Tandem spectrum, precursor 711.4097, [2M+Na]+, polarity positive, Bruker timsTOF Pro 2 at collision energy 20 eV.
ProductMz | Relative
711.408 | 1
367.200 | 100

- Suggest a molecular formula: C20H28N2O3
- Give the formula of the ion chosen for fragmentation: C40H56N4NaO6+
